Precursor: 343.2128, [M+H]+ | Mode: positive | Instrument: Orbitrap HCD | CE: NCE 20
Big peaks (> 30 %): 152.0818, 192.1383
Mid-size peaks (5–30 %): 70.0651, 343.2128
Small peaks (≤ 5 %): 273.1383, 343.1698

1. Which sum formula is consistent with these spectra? C19H26N4O2
2. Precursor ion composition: C19H27N4O2+
3. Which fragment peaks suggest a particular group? 70.0651 = pyrrolinium (proline/pyrrolidine immonium)
4. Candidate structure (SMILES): CCc1cc(NC(=O)N2CCCC2Cc2cccc(OC)c2)n(C)n1
